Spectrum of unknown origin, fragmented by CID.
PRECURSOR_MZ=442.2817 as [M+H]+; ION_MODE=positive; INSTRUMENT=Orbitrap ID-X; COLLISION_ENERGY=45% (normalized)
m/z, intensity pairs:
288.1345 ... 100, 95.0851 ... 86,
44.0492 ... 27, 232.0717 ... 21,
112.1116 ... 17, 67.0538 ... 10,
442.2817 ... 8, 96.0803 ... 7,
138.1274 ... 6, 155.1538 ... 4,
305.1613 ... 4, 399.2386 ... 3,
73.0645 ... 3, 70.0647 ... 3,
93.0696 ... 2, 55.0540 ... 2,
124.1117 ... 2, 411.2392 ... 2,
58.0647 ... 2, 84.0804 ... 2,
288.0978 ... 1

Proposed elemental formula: C24H35N5O3. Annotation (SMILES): N1(C(=O)c2cc(C(C)C)nc3c2c(=O)[nH]c(=O)n3CC(C)C)CCCC12CCN(C)CC2.
